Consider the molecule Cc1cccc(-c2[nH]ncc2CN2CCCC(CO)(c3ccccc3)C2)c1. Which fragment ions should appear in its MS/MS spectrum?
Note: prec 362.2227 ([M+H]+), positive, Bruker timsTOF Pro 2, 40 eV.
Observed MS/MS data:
strong (>30%): 171.0920
medium (5-30%): 192.1388 174.1280 154.0657 144.0812 130.0657 91.0547
Ion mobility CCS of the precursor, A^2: 185.8
